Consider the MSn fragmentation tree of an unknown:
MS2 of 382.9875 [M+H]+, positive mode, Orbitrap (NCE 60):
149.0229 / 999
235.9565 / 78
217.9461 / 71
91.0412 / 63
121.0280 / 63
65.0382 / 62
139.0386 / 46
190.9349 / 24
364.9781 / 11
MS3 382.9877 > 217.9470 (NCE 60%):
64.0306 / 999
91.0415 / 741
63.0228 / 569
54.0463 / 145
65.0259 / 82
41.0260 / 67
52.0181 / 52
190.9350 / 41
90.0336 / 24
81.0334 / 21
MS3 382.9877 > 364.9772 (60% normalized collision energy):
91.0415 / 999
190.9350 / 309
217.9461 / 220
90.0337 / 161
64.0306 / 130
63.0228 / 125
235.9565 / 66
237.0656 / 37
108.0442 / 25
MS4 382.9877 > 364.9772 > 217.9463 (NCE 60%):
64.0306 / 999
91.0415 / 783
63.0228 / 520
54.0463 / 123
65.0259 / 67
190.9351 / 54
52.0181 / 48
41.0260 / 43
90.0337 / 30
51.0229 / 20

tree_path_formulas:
C14H12IN2O3+ -(C8H7NO3)-> C6H5IN+
C14H12IN2O3+ -(H2O)-> C14H10IN2O2+ -(C8H5NO2)-> C6H5IN+
What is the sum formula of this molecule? C14H11IN2O3. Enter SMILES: O=C(Nc1ccc(I)c(C)n1)c1ccc2c(c1)OCO2.
